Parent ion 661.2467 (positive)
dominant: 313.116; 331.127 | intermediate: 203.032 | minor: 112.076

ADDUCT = [2M+H]+
FORMULA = C15H17F3N2O3
GROUPS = amide; lactam; benzene ring; trifluoromethyl
SMILES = O=C1CCCC(CNC(=O)c2cccc(OCC(F)(F)F)c2)N1
INSTRUMENT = Bruker timsTOF Pro 2
COLLISION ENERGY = 40 eV
CCS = 232.2
